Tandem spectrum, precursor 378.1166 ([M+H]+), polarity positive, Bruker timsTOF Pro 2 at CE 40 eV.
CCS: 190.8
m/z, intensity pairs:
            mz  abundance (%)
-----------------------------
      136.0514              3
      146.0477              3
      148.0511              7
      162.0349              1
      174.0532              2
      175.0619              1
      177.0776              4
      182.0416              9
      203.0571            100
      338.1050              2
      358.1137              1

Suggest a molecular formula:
C17H14F3N5O2
Elucidated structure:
Cc1ccc(NC(=O)c2cnn(-c3ccc(=O)[nH]n3)c2C)cc1C(F)(F)F
Substance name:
5-methyl-N-[4-methyl-3-(trifluoromethyl)phenyl]-1-(6-oxo-1,6-dihydropyridazin-3-yl)-1H-pyrazole-4-carboxamide
